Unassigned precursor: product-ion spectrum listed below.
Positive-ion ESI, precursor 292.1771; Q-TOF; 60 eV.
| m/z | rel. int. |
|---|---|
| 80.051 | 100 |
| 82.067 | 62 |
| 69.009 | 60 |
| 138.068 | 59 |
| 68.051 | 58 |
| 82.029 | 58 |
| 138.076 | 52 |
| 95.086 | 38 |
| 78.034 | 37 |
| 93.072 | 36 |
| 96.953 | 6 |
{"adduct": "[M+H]+", "formula": "C14H21N5O2", "smiles": "C(=O)(NCc1n[nH]c(=O)n1C1CC1)NC1CC=CCC1C"}
